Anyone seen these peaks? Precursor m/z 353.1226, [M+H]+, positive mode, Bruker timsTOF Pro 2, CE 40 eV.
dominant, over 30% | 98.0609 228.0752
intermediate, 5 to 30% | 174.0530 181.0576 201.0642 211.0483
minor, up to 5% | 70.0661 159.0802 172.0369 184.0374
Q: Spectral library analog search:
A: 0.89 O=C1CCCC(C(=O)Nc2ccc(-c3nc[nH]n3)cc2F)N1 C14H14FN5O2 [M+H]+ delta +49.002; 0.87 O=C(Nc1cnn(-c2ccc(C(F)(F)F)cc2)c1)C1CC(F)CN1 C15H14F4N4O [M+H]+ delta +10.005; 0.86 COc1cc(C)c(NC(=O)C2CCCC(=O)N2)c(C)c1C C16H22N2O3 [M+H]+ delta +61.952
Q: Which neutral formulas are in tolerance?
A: C16H15F3N4O2 (+1.7 ppm), C13H25ClF3O3P (-8.2 ppm), C16H21N2O5P (-9.9 ppm); 96 CHNOPSFCl formulas within 10 ppm
Q: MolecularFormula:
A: C16H15F3N4O2
Q: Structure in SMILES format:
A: O=C1CCCC(C(=O)Nc2cnn(-c3ccc(C(F)(F)F)cc3)c2)N1
